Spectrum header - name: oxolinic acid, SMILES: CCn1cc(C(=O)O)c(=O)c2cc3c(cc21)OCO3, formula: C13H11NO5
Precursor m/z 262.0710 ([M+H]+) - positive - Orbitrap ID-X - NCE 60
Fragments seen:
118.065/25
130.065/48
148.039/45
158.024/23 C9H4NO2+
158.060/65 C10H8NO+
160.039/100 C9H6NO2+
172.039/50 C10H6NO2+
173.047/24 C10H7NO2+
188.034/35 C10H6NO3+
233.032/25 C11H7NO5+
234.040/95 C11H8NO5+
262.072/81 C13H12NO5+
